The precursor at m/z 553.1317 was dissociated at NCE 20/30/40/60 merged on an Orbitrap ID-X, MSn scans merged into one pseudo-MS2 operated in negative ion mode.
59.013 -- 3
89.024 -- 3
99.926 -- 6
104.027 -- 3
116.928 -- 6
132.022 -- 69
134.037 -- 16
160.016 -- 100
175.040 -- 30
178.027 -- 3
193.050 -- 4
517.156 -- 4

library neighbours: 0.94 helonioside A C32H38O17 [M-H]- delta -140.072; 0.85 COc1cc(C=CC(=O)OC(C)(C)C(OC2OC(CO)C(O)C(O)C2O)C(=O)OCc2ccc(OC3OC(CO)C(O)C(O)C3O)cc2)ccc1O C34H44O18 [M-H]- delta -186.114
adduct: [M+Cl]-
formula: C22H30O14
diagnostic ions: 59.013 = acetate or sugar cross-ring ion
class: Phenylpropanoids and polyketides > Cinnamic acids and derivatives > Hydroxycinnamic acids and derivatives
np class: Shikimates and Phenylpropanoids / Phenylpropanoids (C6-C3)
smiles: COc1cc(C=CC(=O)OC2C(O)C(CO)OC2(CO)OC2OC(CO)C(O)C(O)C2O)ccc1O
name: Sibiricose A5
reported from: Polygala tenuifolia, Polygala sibirica, Polygala arillata
